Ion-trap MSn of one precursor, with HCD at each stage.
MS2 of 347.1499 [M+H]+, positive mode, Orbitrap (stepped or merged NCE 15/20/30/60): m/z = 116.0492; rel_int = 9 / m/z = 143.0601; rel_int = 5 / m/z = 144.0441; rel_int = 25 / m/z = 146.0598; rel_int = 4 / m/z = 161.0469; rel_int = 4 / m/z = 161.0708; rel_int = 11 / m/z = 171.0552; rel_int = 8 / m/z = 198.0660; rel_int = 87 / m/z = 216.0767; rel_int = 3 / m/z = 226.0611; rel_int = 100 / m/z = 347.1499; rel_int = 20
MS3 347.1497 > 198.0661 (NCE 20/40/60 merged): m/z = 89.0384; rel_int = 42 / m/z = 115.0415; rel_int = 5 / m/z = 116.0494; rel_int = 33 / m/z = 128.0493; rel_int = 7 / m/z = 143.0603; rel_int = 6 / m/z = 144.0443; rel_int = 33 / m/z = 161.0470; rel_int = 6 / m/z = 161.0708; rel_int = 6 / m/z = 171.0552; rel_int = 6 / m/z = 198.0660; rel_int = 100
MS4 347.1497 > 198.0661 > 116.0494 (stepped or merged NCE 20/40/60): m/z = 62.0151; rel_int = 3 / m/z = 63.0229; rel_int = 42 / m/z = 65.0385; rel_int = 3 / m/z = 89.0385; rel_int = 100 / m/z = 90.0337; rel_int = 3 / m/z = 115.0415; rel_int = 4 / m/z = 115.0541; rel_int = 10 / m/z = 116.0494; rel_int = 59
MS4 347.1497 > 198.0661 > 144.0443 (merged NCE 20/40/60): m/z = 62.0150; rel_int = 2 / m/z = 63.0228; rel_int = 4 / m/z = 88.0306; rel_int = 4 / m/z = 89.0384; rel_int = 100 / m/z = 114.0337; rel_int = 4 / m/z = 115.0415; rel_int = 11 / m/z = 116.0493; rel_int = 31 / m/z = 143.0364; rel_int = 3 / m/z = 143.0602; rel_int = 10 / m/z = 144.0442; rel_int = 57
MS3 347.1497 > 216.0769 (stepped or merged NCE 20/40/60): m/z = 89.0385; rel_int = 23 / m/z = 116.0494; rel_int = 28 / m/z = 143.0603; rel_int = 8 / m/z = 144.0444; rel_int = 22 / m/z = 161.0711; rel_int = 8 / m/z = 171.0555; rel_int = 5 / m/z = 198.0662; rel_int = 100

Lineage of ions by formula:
C20H19N4O2+ -(C9H11NO)-> C11H8N3O+ -(C3H2N2O)-> C8H6N+
C20H19N4O2+ -(C9H11NO)-> C11H8N3O+ -(C2H2N2)-> C9H6NO+
Predicted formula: C20H18N4O2
What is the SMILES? O=C(Cn1c(-c2nnco2)cc2ccccc21)NCCc1ccccc1
